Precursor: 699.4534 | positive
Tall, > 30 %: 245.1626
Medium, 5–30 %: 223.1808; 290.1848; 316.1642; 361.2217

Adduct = [2M+Na]+
Formula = C17H30N4O3
Smiles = CCNC(=O)NC(=O)C(C)N1CCN(C(=O)C2CCCCC2)CC1
Instrument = Bruker timsTOF Pro 2
Collision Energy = 60 eV
Ccs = 262.7
